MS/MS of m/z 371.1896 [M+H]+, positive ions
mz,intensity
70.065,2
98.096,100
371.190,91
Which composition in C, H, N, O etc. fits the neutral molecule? C20H26N4OS
Main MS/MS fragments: 98.096 C6H12N+
How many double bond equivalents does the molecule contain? 10
Enter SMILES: CN1CCC(N2CCN(C(=O)c3ccc(-c4cccs4)nc3)CC2)CC1
Which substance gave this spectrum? 1-(1-METHYLPIPERIDIN-4-YL)-4-[6-(THIOPHEN-2-YL)PYRIDINE-3-CARBONYL]PIPERAZINE
MS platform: Orbitrap ID-X
Which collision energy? 20% (normalized)
